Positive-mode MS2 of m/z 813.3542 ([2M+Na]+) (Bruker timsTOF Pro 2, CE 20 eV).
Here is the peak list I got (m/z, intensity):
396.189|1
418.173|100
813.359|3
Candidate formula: C20H24F3N3O2.
